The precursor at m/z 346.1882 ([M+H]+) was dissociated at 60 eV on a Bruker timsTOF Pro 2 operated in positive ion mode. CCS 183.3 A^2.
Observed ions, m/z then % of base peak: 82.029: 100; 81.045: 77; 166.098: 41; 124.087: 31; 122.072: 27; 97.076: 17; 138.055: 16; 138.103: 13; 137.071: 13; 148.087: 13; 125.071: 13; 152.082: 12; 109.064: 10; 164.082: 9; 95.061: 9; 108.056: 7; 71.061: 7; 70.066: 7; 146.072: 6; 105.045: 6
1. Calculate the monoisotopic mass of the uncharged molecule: 345.1801
2. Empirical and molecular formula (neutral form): C17H23N5O3
3. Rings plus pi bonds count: 9
4. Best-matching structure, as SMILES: CCc1onc(C)c1C(=O)N1CCOC(c2ccnc(N(C)C)n2)C1
